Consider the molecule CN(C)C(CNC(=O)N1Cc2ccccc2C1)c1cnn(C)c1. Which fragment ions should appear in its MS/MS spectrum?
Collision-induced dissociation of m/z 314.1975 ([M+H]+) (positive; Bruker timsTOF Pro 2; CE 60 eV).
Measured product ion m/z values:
# s (above 30% of base peak)
91.054 [C7H7+] 117.058 [C8H7N+] 118.065 [C8H8N+] 119.050 146.061 [C9H8NO+]
# m (5-30%)
128.050 [C9H6N+]
# w (below 5%)
65.039 77.038 [C6H5+] 103.054 [C8H7+] 116.050 [C8H6N+]
